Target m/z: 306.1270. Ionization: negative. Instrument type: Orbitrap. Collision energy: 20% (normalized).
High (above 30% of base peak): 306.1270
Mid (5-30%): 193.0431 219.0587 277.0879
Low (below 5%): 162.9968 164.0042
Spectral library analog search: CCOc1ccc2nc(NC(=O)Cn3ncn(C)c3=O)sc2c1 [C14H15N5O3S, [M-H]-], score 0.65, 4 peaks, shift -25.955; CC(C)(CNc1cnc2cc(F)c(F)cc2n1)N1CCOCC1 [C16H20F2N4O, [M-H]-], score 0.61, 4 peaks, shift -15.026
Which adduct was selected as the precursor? [M-H]-
Formulas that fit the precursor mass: C8H18FN9OS (+1.2 ppm), C7H20ClF2N7O2 (+2.5 ppm), C15H21N3O2S (-3.8 ppm), C13H20F3N3S (+4.1 ppm); 16 CHNOPSFCl formulas within 5 ppm
Anyone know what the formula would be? C15H21N3O2S
Which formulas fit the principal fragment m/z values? 277.0879 C13H15N3O2S-, 219.0587 C11H11N2OS-, 193.0431 C9H9N2OS-
Unsaturation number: 7
Ontology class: Organoheterocyclic compounds > Benzimidazoles
Does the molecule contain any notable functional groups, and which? tertiary amine; thioether; benzene ring; morpholine; imidazole
Which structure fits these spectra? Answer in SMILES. CCOc1ccc2nc(SCCN3CCOCC3)[nH]c2c1
Compound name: Fabomotizole
